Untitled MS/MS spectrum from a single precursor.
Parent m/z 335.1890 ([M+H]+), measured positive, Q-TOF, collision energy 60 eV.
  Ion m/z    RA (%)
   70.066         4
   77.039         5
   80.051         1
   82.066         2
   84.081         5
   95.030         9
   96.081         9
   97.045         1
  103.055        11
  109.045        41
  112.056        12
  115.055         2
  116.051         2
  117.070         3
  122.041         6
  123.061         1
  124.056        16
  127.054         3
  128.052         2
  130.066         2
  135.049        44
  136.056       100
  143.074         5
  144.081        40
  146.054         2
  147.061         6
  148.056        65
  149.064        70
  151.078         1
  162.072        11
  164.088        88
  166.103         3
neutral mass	334.1805
formula	C17H23FN4O2
rdbe	8
groups	methoxy, tertiary amine, aniline nitrogen, benzene ring, piperidine, aryl fluoride
smiles	COC(C)c1noc(CN2CCC(Nc3ccc(F)cc3)CC2)n1
